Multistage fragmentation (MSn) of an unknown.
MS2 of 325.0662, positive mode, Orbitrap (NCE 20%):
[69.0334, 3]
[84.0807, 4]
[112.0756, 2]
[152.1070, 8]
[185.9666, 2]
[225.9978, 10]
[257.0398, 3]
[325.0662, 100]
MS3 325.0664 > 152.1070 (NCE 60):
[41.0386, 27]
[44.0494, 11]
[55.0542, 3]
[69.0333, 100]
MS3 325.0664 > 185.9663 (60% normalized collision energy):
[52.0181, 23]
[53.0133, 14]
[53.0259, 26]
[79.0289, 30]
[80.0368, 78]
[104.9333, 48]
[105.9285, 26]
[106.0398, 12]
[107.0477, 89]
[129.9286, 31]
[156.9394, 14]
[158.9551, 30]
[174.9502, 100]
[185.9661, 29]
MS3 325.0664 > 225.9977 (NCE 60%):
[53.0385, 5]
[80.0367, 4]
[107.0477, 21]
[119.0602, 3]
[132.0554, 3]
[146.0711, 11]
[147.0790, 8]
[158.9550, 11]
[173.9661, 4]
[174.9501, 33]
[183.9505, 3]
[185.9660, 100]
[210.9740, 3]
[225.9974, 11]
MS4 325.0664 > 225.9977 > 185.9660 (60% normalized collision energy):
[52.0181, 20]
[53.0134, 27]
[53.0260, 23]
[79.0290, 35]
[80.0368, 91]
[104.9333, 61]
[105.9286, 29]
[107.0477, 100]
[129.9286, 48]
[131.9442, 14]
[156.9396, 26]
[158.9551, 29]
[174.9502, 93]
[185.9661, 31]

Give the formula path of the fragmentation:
C13H18BrN4O+ -(C4H4BrN3)-> C9H14NO+
C13H18BrN4O+ -(C8H13NO)-> C5H5BrN3+
C13H18BrN4O+ -(C5H9NO)-> C8H9BrN3+ -(C3H4)-> C5H5BrN3+
What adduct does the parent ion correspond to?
[M+H]+
What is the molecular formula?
C13H17BrN4O
Identify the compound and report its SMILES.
n1cc(Br)cnc1N1CC(CN(C)C(=O)C2CC2)C1
Proper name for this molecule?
N-{[1-(5-bromopyrimidin-2-yl)azetidin-3-yl]methyl}-N-methylcyclopropanecarboxamide
